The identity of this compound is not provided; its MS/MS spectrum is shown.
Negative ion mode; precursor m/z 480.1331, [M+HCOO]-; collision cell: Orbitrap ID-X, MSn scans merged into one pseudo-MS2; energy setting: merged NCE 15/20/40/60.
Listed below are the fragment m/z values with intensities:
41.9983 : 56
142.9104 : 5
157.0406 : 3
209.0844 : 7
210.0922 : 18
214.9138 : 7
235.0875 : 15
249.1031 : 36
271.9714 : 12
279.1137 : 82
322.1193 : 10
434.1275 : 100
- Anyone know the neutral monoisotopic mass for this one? 435.1350
- Precursor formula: C25H23ClN3O5-
- Write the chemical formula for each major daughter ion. 434.1275 C24H21ClN3O3-; 279.1137 C17H15N2O2-; 41.9983 CNO-
- What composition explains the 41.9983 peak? CNO-
- What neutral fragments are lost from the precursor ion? CH2O2 (formic acid from the adduct) to 434.1275
- Structurally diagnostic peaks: 41.9983 = cyanate
- Composition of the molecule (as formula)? C24H22ClN3O3
- How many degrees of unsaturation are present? 15
- Which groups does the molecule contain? amide, benzene ring, aryl chloride
- Best-matching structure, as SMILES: Cc1ccc(C(=O)Nc2ccc(C(=O)NCCNC(=O)c3ccccc3Cl)cc2)cc1
